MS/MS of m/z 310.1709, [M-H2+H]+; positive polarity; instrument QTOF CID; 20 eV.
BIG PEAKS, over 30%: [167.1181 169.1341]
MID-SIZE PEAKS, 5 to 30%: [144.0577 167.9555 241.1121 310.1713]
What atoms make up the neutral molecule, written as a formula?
C14H25N5OS
Fragment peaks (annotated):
241.1121 C10H17N4OS+, 169.1341 C9H17N2O+, 167.1181 C9H15N2O+
What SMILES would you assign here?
CCC(CNC(=O)Nc1nnc(C(C)C)s1)N1CCCC1
